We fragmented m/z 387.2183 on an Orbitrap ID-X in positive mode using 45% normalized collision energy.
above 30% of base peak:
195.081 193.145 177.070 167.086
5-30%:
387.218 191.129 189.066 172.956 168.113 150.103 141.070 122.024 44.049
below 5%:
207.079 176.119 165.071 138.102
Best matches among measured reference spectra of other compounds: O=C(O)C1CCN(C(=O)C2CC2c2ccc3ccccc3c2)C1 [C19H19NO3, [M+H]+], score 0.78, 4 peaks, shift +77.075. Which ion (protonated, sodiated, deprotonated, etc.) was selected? [M+H]+. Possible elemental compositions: C16H28ClFN8 (+0.2 ppm), C24H26N4O (+0.9 ppm), C11H25F3N10O2 (-1.0 ppm), C14H32F2N6S2 (+3.2 ppm), C19H26F4N4 (+4.3 ppm); 37 CHNOPSFCl formulas within 5 ppm. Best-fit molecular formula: C24H26N4O. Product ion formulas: 195.081 C14H11O+; 193.145 C10H17N4+; 177.070 C14H9+; 167.086 C13H11+; 44.049 C2H6N+. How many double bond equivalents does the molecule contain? 14. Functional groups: amide, benzene ring. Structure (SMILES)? O=C(C1CC1c1ccc2ccccc2c1)N1CCn2c(nnc2C2CCCC2)C1.
